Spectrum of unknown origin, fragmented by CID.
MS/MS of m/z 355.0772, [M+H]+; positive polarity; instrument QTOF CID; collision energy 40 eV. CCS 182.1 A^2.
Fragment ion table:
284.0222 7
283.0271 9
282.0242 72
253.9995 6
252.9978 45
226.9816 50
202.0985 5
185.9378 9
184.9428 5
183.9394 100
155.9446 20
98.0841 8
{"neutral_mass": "354.0691", "formula": "C14H19BrN4O2", "name": "2-[4-(5-bromopyridine-3-carbonyl)piperazin-1-yl]-N,N-dimethylacetamide", "smiles": "CN(C)C(=O)CN1CCN(C(=O)c2cncc(Br)c2)CC1"}
